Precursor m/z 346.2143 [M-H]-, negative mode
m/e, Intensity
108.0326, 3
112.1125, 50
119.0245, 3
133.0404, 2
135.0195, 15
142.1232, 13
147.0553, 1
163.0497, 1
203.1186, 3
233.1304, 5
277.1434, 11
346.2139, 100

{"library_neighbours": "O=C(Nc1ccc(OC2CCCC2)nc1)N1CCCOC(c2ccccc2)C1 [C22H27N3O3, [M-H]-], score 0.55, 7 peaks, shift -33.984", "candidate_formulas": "C16H30FN3O4 (-1.3 ppm), C19H29N3O3 (+2.0 ppm), C17H34NO4P (-2.8 ppm), C9H27F2N9O3 (+3.1 ppm), C24H29NO (-9.6 ppm); 20 CHNOPSFCl formulas within 10 ppm", "formula": "C19H29N3O3", "fragments": "142.1232 C8H16NO-, 135.0195 C6H3N2O2-, 112.1125 C7H14N-", "name": "N-[6-(cyclopentyloxy)pyridin-3-yl]-2-(propan-2-yl)-1,4-oxazepane-4-carboxamide", "smiles": "CC(C)C1CN(C(=O)Nc2ccc(OC3CCCC3)nc2)CCCO1", "instrument": "Bruker timsTOF Pro 2", "collision_energy": "20/40/60 eV combined", "ccs": "198.5"}
